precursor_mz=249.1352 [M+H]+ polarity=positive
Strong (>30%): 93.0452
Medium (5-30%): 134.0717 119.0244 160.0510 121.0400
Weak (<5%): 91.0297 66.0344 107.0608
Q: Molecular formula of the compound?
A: C12H16N4O2
Q: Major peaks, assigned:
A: 160.0510 C8H6N3O+; 134.0717 C7H8N3+; 121.0400 C6H5N2O+; 119.0244 C6H3N2O+; 93.0452 C5H5N2+
Q: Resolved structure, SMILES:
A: C=C(C)CNC(=O)Nc1cccc(C(=O)NC)n1
Q: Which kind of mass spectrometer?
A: Bruker timsTOF Pro 2
Q: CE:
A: 40 eV
Q: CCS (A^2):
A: 159.5
